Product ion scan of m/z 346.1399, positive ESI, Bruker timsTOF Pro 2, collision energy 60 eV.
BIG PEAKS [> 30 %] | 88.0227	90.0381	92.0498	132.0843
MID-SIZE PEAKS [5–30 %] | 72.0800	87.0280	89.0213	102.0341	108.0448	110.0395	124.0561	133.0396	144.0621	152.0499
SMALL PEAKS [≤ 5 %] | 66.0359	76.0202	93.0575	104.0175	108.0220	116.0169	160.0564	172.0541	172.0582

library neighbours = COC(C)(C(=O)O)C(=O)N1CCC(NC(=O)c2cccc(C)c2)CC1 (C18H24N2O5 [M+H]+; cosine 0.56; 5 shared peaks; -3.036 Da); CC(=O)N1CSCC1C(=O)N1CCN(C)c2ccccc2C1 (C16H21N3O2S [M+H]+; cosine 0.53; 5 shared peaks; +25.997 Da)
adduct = [M+H]+
formula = C15H21F2N3O2S
smiles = CC1CCN(C(=O)NCc2cccnc2OCC(F)F)CCS1
